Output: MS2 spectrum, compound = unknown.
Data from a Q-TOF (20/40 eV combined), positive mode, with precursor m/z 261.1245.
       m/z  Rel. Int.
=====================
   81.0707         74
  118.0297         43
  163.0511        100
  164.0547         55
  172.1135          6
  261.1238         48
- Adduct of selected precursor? [M+H-CH3OH]+
- Formula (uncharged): C15H20N2O4
- What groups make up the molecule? ester, methoxy, urea, benzene ring
- Tentative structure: COC1CCCCC1OC(=O)c1cccc(NC(N)=O)c1
